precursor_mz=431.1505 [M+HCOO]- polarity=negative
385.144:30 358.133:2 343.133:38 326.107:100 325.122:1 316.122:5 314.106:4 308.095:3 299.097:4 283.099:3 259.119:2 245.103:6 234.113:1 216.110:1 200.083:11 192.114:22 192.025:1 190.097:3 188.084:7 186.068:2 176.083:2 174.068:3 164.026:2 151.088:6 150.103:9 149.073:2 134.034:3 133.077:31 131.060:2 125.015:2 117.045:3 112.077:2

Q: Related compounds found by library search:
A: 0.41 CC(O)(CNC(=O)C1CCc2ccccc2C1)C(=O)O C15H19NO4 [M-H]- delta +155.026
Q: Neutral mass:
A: 386.1510
Q: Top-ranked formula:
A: C20H23ClN4O2
Q: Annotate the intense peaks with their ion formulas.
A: 385.144 C20H22ClN4O2-, 343.133 C18H20ClN4O-, 326.107 C18H17ClN3O-, 192.114 C10H14N3O-, 133.077 C8H9N2-
Q: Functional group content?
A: amide, benzene ring, pyrazole, aryl chloride
Q: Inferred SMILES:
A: CC(=O)NCC1CCn2ncc(C(=O)NC3CC3c3ccc(Cl)cc3)c2C1
Q: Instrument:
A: Bruker timsTOF Pro 2
Q: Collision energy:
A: 40 eV
Q: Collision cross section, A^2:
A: 207.1
